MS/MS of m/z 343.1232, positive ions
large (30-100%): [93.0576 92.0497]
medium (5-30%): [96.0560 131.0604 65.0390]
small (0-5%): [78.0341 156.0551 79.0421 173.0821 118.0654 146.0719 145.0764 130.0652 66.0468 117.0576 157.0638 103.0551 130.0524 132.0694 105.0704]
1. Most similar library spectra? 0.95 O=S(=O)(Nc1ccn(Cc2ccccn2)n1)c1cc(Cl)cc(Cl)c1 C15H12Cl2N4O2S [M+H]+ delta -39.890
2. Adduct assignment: [M+H]+
3. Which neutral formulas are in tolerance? C17H15F5N2 (+1.1 ppm), C15H12F2N8 (+1.8 ppm), C17H18N4O2S (+2.6 ppm), C7H19F4N6O3P (-9.7 ppm), C15H17F3N4S (+9.7 ppm); 79 CHNOPSFCl formulas within 10 ppm
4. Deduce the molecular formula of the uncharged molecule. C17H18N4O2S
5. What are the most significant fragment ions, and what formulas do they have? 96.0560 C4H6N3+, 93.0576 C6H7N+, 92.0497 C6H6N+
6. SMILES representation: CCc1ccc(S(=O)(=O)Nc2ccn(Cc3ccccn3)n2)cc1
7. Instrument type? Bruker timsTOF Pro 2
8. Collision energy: 60 eV
9. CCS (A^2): 180.5
